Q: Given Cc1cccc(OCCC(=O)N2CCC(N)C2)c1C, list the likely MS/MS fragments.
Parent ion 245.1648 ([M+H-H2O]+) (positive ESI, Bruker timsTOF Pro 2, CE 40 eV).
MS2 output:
# abundant, above 30% of base peak
91.055 [C7H7+]	119.086 [C9H11+]
# less abundant, 5-30%
98.085 [C5H10N2+]	99.093 [C5H11N2+]	103.055 [C8H7+]	115.055 [C9H7+]	117.071 [C9H9+]
# low abundance, below 5%
70.066 [C4H8N+]	77.039 [C6H5+]	84.069 [C4H8N2+]	93.071 [C7H9+]	104.063 [C8H8+]
CCS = 178.8
